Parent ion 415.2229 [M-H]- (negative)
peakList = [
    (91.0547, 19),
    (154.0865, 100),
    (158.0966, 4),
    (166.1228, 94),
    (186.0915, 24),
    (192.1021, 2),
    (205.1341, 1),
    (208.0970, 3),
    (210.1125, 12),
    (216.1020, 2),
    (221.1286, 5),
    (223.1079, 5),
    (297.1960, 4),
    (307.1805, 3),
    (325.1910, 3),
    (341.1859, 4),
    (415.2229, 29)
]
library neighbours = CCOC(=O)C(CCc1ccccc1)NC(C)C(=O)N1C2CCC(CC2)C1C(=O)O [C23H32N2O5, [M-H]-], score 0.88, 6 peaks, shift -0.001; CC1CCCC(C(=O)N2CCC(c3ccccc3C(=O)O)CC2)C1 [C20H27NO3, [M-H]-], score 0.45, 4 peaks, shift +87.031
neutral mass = 416.2311
formula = C23H32N2O5
precursor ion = C23H31N2O5-
fragments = 186.0915 C12H12NO-; 166.1228 C10H16NO-; 154.0865 C8H12NO2-
class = Amino acids, peptides, and analogues
smiles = CCOC(=O)C(CCc1ccccc1)NC(C)C(=O)N1C(C(=O)O)CC2CCCC21
name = Ramipril (Altace)
instrument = Orbitrap ID-X
collision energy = NCE 30
